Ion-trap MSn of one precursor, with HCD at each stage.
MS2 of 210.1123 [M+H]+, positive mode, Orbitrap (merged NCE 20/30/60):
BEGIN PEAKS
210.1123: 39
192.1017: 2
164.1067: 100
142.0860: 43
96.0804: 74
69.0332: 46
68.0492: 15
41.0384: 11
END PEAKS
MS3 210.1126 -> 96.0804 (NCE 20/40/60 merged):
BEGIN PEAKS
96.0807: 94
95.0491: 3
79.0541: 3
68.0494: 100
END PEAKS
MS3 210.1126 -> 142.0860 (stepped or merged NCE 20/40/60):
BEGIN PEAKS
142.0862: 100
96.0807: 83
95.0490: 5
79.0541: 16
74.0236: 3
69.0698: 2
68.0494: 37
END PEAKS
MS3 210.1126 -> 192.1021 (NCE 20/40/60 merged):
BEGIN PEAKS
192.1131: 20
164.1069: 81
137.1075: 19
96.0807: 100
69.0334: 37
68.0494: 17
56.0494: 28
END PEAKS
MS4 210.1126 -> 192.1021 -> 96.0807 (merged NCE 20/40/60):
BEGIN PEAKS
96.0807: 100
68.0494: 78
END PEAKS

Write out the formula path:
C11H16NO3+ -(C5H6O3)-> C6H10N+
C11H16NO3+ -(C4H4O)-> C7H12NO2+
C11H16NO3+ -(H2O)-> C11H14NO2+ -(C5H4O2)-> C6H10N+
Best-fit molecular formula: C11H15NO3
Identify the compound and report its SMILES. O=C(O)C1C2CCC(C2)N1C(=O)C1CC1
